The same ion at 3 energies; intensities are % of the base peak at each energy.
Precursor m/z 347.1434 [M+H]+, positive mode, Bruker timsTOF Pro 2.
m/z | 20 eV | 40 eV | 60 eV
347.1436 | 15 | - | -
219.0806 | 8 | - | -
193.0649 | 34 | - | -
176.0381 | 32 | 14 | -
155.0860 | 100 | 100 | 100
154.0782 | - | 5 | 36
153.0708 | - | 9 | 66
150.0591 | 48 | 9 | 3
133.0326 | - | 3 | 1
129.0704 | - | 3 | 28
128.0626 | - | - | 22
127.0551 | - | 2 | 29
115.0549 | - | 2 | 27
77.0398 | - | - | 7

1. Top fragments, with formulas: 176.0381 C6H10NO3S+; 155.0860 C12H11+; 154.0782 C12H10+; 153.0708 C12H9+; 150.0591 C5H12NO2S+; 129.0704 C10H9+; 128.0626 C10H8+; 127.0551 C10H7+
2. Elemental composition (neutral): C18H22N2O3S
3. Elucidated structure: O=S(C)(=O)C1CCN(C(=O)NC(C)c2ccc3ccccc3c2)C1
